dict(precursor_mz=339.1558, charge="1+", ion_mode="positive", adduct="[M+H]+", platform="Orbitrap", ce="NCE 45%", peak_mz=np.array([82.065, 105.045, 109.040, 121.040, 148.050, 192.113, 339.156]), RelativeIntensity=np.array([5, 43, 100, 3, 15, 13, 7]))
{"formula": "C17H18N6O2", "smiles": "Cn1nccc1C(=O)N1CCCCC1c1nc(-c2ccncc2)no1", "name": "4-{5-[1-(1-METHYL-1H-PYRAZOLE-5-CARBONYL)PIPERIDIN-2-YL]-1,2,4-OXADIAZOL-3-YL}PYRIDINE"}
